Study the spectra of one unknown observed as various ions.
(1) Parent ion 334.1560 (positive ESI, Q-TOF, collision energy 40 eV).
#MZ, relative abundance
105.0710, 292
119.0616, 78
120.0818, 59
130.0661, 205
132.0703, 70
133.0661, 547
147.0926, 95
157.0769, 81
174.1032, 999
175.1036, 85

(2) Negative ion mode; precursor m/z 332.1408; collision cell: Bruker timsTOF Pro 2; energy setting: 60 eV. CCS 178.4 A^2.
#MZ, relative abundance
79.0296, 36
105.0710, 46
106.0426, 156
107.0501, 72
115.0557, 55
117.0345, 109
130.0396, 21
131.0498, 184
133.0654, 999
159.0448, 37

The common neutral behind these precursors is 333.1487 from 334.1560 as [M+H]+, 333.1481 from 332.1408 as [M-H]-.
formula: C20H19N3O2
fragments: from the [M-H]- precursor, 133.0654 C9H9O-, 131.0498 C9H7O-, 117.0345 C8H5O-, 107.0501 C7H7O-, 106.0426 C5H4N3-
smiles: c1ccccc1-n1ncc(C)c1NC(=O)C1CCOc2ccccc21
name: N-(4-methyl-1-phenyl-1H-pyrazol-5-yl)-3,4-dihydro-2H-1-benzopyran-4-carboxamide
